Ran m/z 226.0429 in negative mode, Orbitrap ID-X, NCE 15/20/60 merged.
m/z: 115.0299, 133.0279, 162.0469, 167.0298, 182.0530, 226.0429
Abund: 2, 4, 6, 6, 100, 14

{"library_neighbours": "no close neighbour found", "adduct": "[M-H]-", "formula": "C9H7F2N3O2", "precursor_ion": "C9H6F2N3O2-", "groups": "carboxylic acid, pyridine, pyrazole", "smiles": "Cn1ncc2nc(C(F)F)c(C(=O)O)cc21"}
